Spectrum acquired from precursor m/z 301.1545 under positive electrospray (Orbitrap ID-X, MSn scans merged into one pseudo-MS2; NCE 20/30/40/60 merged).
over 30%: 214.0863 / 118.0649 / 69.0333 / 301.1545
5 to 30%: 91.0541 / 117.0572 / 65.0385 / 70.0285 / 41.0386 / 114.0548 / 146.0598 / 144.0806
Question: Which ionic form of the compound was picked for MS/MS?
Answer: [M+H]+
Question: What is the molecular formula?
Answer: C17H20N2O3
Question: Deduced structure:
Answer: O=C(c1cccc2c1CCN2C(=O)C1CC1)N1CCOCC1
